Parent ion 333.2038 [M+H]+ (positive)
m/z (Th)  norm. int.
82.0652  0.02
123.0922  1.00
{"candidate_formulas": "C16H24N6O2 (+1.4 ppm), C14H29N4O3P (-3.6 ppm), C21H26F2O (+4.1 ppm), C20H28O4 (-6.7 ppm), C18H33ClOS (+7.4 ppm); 26 CHNOPSFCl formulas within 10 ppm", "formula": "C16H24N6O2", "fragments": "123.0922 C7H11N2+", "smiles": "CC(=O)NC1(c2nc(C)no2)CCN(Cc2c(C)nn(C)c2C)C1", "instrument": "Bruker timsTOF Pro 2", "collision_energy": "60 eV", "ccs": "181.2"}
